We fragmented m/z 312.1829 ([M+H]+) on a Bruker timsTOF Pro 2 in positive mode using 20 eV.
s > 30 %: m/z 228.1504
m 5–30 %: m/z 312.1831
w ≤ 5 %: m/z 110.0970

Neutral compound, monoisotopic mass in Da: 311.1746
Possible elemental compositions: C17H21N5O (+3.3 ppm), C12H27FN3O3P (-5.7 ppm), C14H31ClNO2P (-7.9 ppm); 19 CHNOPSFCl formulas within 10 ppm
Give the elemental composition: C17H21N5O
Write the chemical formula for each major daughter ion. 228.1504 C14H18N3+, 110.0970 C7H12N+
Total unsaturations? 10
What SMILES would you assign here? Cc1noc(C(C)N2CCC(c3nc4ccccc4[nH]3)CC2)n1
So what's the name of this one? 2-{1-[1-(3-methyl-1,2,4-oxadiazol-5-yl)ethyl]piperidin-4-yl}-1H-1,3-benzodiazole
